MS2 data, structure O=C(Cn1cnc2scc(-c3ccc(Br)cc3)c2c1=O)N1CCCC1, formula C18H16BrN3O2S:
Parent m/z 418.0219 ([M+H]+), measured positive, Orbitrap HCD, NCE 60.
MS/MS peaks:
[240.0353(999) 210.0247(855) 84.0806(399) 72.0806(266) 212.0404(191) 185.0294(163) 171.0262(117) 201.0243(115)]
